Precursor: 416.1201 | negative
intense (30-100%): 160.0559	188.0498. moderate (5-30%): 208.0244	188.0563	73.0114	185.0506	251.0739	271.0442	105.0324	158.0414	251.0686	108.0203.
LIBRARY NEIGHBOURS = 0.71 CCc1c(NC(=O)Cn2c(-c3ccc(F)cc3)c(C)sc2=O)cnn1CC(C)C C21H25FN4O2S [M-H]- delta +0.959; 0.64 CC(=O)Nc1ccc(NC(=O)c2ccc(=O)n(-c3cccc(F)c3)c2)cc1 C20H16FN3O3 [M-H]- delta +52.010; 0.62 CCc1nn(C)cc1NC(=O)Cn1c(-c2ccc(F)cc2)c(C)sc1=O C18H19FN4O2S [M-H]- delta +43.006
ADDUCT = [M-H]-
FORMULA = C19H20FN5O3S
SMILES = Cc1sc(=O)n(CC(=O)Nc2ccn(CC(=O)N(C)C)n2)c1-c1ccc(F)cc1
INSTRUMENT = Bruker timsTOF Pro 2
COLLISION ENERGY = 60 eV
CCS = 202.9
